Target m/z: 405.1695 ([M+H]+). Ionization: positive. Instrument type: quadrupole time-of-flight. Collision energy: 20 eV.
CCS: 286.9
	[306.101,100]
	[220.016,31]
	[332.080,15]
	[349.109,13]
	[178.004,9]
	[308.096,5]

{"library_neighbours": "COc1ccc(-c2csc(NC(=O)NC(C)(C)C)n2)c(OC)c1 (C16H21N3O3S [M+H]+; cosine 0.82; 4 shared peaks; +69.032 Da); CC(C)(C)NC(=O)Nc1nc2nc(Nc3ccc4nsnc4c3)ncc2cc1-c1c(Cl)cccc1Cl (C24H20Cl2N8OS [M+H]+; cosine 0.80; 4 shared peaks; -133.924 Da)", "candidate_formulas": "C19H17FN10 (+0.1 ppm), C20H25ClN4O3 (+1.7 ppm), C13H27F2N4O6P (-3.5 ppm), C11H26F2N8O2S2 (+8.4 ppm), C15H21N10O2P (+8.8 ppm); 142 CHNOPSFCl formulas within 10 ppm", "formula": "C20H25ClN4O3", "fragments": "349.109 C16H18ClN4O3+, 332.080 C16H15ClN3O3+, 306.101 C15H17ClN3O2+, 220.016 C11H7ClNO2+, 178.004 C9H5ClNO+", "groups": "amide; urea; benzene ring; piperazine; aryl chloride", "smiles": "c1ccc(Cl)c(-c2noc(C)c2C(=O)N2CCN(C(=O)NC(C)(C)C)CC2)c1"}
